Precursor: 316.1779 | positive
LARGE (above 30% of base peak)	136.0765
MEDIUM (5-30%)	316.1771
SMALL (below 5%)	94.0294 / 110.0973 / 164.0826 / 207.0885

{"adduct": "[M+H]+", "formula": "C16H21N5O2", "fragments": "207.0885 C9H11N4O2+; 136.0765 C8H10NO+; 94.0294 C5H4NO+", "smiles": "CC(C)n1cccc1C(=O)NC1CCN(c2cnn(C)c2)C1=O", "instrument": "Bruker timsTOF Pro 2", "collision_energy": "20 eV", "ccs": "180.3"}
